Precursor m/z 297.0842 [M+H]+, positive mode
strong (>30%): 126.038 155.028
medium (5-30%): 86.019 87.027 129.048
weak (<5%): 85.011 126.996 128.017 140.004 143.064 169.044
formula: C12H16N4OS2
fragments: 155.028 C6H7N2OS+, 129.048 C5H9N2S+, 126.038 C6H8NS+
rdbe: 7
groups: urea, thiazole
smiles: CCc1cnc(NC(=O)NCc2nc(C)c(C)s2)s1
instrument: Bruker timsTOF Pro 2
collision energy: 40 eV
ccs: 169.6
